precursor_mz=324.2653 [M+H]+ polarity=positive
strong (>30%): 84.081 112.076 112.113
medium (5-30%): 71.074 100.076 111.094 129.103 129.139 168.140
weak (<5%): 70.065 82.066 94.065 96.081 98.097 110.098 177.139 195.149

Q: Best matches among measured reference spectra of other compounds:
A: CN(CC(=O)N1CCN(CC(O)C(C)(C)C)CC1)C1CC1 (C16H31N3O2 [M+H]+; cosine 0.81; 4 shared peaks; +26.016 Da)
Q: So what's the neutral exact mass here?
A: 323.2573
Q: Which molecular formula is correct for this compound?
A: C18H33N3O2
Q: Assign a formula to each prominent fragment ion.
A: 112.113 C7H14N+, 112.076 C6H10NO+, 84.081 C5H10N+
Q: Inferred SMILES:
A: CN(C)C1CCC(NC(=O)C2CCCN(C(=O)C(C)(C)C)C2)C1
Q: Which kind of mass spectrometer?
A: Bruker timsTOF Pro 2
Q: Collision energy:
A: 60 eV
Q: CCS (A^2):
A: 180.2
